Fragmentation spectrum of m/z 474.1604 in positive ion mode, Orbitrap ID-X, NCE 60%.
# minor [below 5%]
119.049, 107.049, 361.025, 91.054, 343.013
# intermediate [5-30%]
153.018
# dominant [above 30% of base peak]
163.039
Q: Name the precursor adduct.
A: [M+NH4]+
Q: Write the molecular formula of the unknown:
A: C20H24O12
Q: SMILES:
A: O=c1ccc2ccc(OC3OC(COC4OCC(O)(CO)C4O)C(O)C(O)C3O)cc2o1
Q: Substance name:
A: apiosylskimmin
